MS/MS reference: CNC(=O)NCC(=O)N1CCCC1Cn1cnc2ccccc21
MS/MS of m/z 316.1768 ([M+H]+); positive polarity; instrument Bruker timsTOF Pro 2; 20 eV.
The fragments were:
0-5%:
202.134	285.135	84.081
5-30%:
259.156	141.103	167.082
30-100%:
198.124	316.177
